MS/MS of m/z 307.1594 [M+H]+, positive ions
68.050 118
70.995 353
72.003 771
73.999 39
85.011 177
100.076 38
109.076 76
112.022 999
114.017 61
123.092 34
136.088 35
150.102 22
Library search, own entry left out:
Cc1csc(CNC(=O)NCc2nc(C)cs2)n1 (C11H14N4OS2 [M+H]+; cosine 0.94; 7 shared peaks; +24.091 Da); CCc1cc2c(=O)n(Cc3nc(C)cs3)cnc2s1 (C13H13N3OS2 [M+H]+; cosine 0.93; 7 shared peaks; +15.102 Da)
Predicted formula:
C15H22N4OS
Diagnostic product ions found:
100.076 = methylene-morpholinium
functional_groups:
tertiary amine; morpholine; pyrazole; thiazole
Elucidated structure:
Cc1csc(Cn2nc(C)c(C3COCCN3C)c2C)n1
Known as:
3-{3,5-dimethyl-1-[(4-methyl-1,3-thiazol-2-yl)methyl]-1H-pyrazol-4-yl}-4-methylmorpholine
Which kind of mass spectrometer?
Bruker timsTOF Pro 2
CE:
60 eV
Collision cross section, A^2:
173.4
